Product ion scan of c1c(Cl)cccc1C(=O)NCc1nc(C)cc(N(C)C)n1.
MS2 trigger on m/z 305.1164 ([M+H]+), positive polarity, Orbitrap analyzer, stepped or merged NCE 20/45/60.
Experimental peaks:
42.0337	3
44.0493	6
66.0336	3
94.0649	4
96.0805	3
107.0602	10
109.0758	6
121.0282	7
129.0101	7
138.9944	33
139.0057	6
150.1025	38
168.1132	3
177.0908	4
287.1061	10
305.1163	100
